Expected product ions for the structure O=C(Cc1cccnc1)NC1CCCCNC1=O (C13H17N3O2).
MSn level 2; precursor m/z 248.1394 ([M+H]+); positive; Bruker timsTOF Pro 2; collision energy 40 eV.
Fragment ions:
TALL, > 30 %: 84.0811 / 92.0497 / 120.0449. MEDIUM, 5–30 %: 93.0576 / 129.1022. SHORT, ≤ 5 %: 65.0390 / 111.0931 / 119.0608.
CCS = 161.6
